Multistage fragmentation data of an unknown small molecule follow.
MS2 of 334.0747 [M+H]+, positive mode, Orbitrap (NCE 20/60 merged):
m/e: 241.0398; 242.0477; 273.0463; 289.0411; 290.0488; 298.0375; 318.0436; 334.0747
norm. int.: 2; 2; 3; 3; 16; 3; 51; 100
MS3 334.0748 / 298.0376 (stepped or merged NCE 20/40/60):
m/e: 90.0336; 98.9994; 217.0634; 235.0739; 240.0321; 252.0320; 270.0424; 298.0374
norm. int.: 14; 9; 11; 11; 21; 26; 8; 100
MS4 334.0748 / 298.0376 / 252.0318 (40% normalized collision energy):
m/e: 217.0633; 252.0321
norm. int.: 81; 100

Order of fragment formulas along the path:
C16H14ClFN3O2+, minus CH5F gives C15H9ClN3O2+, minus CH2O2 gives C14H7ClN3+
{"formula": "C16H13ClFN3O2", "smiles": "c1cc(Nc2ncnc3cc(OC)c(OC)cc23)c(F)cc1Cl"}
